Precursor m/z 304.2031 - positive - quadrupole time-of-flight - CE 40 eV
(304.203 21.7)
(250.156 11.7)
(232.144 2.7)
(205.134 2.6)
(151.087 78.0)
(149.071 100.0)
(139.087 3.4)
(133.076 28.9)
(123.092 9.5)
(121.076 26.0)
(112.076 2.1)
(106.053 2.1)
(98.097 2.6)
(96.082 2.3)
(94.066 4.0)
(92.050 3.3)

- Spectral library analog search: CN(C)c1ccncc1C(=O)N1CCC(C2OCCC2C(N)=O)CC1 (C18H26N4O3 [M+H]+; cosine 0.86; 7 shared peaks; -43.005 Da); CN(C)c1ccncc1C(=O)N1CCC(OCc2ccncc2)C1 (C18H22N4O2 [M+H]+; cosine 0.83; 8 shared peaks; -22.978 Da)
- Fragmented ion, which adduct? [M+H]+
- Formulas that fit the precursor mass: C17H25N3O2 (+3.8 ppm), C12H25F4N3O (+8.1 ppm), C10H22FN9O (+8.9 ppm), C14H26F5N (-9.0 ppm); 12 CHNOPSFCl formulas within 10 ppm
- What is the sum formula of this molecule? C17H25N3O2
- Major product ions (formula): 250.156 C13H20N3O2+, 151.087 C8H11N2O+, 149.071 C8H9N2O+, 133.076 C8H9N2+, 123.092 C7H11N2+, 121.076 C7H9N2+, 94.066 C6H8N+, 92.050 C6H6N+
- Which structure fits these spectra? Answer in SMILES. CN(C)c1ccncc1C(=O)N1CCCC(OCC2CC2)C1
- Identify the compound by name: 3-[3-(cyclopropylmethoxy)piperidine-1-carbonyl]-N,N-dimethylpyridin-4-amine
